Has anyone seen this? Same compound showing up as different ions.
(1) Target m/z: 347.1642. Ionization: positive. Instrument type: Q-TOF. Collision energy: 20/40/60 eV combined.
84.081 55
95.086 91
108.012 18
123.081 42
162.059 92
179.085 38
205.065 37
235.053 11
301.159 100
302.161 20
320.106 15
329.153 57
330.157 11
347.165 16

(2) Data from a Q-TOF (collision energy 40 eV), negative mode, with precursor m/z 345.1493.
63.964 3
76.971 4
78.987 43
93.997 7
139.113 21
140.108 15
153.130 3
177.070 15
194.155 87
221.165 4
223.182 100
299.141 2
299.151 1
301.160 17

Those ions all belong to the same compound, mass 346.1569 from 347.1642 as [M+H]+, 346.1566 from 345.1493 as [M-H]-.
Q: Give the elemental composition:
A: C15H26N2O5S
Q: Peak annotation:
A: from the [M-H]- precursor, 301.160 C14H25N2O3S-, 223.182 C13H23N2O-, 194.155 C12H20NO-, 177.070 C6H13N2O2S-, 78.987 CH3O2S-
Q: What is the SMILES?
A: CS(=O)(=O)N1CCC(NC(=O)C2(C(=O)O)CCCCCC2)CC1
